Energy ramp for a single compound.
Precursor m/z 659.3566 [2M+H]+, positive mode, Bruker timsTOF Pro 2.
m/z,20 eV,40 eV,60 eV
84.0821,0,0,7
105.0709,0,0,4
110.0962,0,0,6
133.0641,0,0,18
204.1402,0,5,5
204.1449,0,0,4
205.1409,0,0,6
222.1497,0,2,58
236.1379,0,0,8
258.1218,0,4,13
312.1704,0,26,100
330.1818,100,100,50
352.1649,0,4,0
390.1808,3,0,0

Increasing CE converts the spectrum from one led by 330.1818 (C18H24N3O3+) to one led by 312.1704 (C18H22N3O2+).
FRAGMENTS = 330.1818 C18H24N3O3+, 312.1704 C18H22N3O2+, 258.1218 C14H16N3O2+, 222.1497 C13H20NO2+, 133.0641 C9H9O+
FORMULA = C18H23N3O3
SMILES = CC1(C)CN(C(=O)Cc2ccn[nH]2)CC(COc2ccccc2)O1
